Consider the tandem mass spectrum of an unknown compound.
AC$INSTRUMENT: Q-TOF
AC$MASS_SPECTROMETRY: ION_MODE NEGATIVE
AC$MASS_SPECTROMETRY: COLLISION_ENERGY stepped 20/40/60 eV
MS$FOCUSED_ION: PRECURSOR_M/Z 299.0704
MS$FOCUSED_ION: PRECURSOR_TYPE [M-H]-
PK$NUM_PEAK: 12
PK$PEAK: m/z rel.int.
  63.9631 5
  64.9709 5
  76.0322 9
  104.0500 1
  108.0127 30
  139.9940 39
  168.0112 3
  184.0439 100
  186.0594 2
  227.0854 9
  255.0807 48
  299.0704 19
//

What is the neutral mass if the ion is [M-H]-? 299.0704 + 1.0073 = 300.0777 Da.
At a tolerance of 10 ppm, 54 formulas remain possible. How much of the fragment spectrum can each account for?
C10H18F2N2O2S2 -0.3 ppm, 98%
C12H16N2O5S -1.1 ppm, 100%
C7H17ClN6O3S +1.8 ppm, 99%
Best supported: C12H16N2O5S, mass error -1.1 ppm, RDBE 6.
Fragment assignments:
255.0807 C11H15N2O3S-, loss of carbon dioxide (CO2)
227.0854 C10H15N2O2S-, loss of C2O3
184.0439 C8H10NO2S-, loss of C4H5NO3
168.0112 C7H6NO2S-, loss of C5H9NO3
139.9940 C6H4O2S-, loss of C6H11N2O3
108.0127 C2H6NO2S-, loss of C10H9NO3
76.0322 C6H4-, loss of C6H11N2O5S
64.9709 HO2S-, loss of C12H14N2O3
63.9631 O2S-, loss of C12H15N2O3
Here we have 2-{[4-(dimethylsulfamoyl)phenyl]formamido}propanoic acid, C12H16N2O5S, whose SMILES is C(=O)(O)C(C)NC(=O)c1ccc(S(=O)(=O)N(C)C)cc1.
